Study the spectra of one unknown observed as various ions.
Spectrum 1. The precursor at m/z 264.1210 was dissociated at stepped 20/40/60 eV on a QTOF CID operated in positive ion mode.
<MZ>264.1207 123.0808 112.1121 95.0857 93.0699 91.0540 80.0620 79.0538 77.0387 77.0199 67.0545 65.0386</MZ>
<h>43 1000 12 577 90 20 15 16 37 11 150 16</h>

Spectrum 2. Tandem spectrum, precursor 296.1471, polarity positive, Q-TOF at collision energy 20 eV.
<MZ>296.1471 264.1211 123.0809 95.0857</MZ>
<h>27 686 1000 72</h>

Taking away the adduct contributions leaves 295.1399 from 264.1210 as [M+H-CH3OH]+; 295.1398 from 296.1471 as [M+H]+.
Determine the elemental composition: C13H20F3NO3. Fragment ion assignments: from the [M+H-CH3OH]+ precursor, 123.0808 C8H11O+; 95.0857 C7H11+; 93.0699 C7H9+; 77.0387 C6H5+; 67.0545 C5H7+. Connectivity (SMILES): COC(=O)C1CCCCCC1NC(=O)CCC(F)(F)F. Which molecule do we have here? methyl 2-(4,4,4-trifluorobutanamido)cycloheptane-1-carboxylate.
